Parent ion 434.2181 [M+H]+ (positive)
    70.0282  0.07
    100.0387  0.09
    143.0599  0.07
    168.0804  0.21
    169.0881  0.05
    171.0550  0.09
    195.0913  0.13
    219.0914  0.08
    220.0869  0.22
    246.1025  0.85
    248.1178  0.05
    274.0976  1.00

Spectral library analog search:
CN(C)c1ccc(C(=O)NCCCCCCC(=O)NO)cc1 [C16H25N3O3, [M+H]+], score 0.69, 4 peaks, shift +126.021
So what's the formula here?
C24H27N5O3
Classification:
Organoheterocyclic compounds > Diazines > Pyrimidines and pyrimidine derivatives
Structural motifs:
amide; aniline nitrogen; benzene ring; pyrimidine
In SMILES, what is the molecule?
O=C(CCCCCCNC(=O)c1cnc(N(c2ccccc2)c2ccccc2)nc1)NO
Instrument:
Orbitrap ID-X
CE:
60% (normalized)
